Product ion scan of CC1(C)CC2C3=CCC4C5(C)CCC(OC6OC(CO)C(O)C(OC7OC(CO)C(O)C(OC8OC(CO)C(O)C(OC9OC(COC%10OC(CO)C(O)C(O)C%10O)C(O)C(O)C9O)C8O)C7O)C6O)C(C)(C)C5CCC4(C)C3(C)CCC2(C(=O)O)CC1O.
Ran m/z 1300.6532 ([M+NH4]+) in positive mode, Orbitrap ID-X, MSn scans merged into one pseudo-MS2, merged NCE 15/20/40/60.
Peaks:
peak 61.0284 I=0.050 <C2H5O2+>
peak 69.0334 I=0.103 <C4H5O+>
peak 85.0283 I=0.494 <C4H5O2+>
peak 97.0283 I=0.063 <C5H5O2+>
peak 127.0388 I=0.057 <C6H7O3+>
peak 145.0494 I=0.219 <C6H9O4+>
peak 163.0598 I=0.150 <C6H11O5+>
peak 289.0924 I=0.053 <C12H17O8+>
peak 325.1131 I=1.000 <C12H21O10+>
peak 425.3420 I=0.050 <C29H45O2+>
peak 455.3529 I=0.045 <C30H47O3+>
peak 487.1665 I=0.078 <C18H31O15+>
